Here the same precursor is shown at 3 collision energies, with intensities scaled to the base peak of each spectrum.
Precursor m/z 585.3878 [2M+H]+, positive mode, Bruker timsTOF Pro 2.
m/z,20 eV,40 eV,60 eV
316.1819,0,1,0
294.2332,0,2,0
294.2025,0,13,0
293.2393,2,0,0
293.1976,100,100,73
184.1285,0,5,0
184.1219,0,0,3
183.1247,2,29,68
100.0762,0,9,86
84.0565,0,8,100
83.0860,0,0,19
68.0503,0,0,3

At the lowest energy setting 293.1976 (C15H25N4O2+) is the base peak; at the highest, 84.0565 (C3H6N3+) is.
1. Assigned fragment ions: 293.1976 C15H25N4O2+, 183.1247 C8H15N4O+, 100.0762 C5H10NO+, 84.0565 C3H6N3+, 83.0860 C6H11+
2. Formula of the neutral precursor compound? C15H24N4O2
3. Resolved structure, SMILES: COC1CC(c2nncn2C)N(C(=O)C2CCCCC2)C1
